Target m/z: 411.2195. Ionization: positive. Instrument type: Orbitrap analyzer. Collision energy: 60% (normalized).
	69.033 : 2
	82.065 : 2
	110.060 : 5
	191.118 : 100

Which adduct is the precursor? [M+H]+
Formulas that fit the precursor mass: C23H27FN4O2 (+1.0 ppm), C19H32F2O7 (+1.5 ppm), C13H28F2N10OS (-3.4 ppm), C19H36Cl2N2O3 (+4.7 ppm); 43 CHNOPSFCl formulas within 5 ppm
Which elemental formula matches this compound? C23H27FN4O2
Formula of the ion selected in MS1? C23H28FN4O2+
Which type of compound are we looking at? Organoheterocyclic compounds > Pyridopyrimidines
Propose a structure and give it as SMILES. C1(c2noc3cc(F)ccc23)CCN(CCc2c(C)nc3n(c2=O)CCCC3)CC1
What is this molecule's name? risperidone
